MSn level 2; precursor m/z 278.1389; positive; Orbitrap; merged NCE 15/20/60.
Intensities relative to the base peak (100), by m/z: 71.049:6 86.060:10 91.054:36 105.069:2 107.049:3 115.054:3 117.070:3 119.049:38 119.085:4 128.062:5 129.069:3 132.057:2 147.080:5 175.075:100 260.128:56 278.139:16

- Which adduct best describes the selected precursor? [M+H]+
- Based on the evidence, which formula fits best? C15H19NO4
- Structure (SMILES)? CC(CNC(=O)c1cccc(C2CCOC2)c1)C(=O)O
